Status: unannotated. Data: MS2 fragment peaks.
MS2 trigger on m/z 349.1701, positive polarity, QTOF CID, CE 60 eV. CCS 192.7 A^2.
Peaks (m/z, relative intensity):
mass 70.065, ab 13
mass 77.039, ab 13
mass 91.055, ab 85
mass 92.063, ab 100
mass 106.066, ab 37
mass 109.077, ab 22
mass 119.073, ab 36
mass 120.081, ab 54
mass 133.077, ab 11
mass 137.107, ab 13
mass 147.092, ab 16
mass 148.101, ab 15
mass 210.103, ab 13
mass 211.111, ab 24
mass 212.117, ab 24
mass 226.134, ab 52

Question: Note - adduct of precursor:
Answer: [M+H]+
Question: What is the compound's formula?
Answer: C17H24N4O2S
Question: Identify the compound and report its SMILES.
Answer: CCc1nn(C)c(CC)c1S(=O)(=O)Nc1ccc2c(c1)CN(C)C2
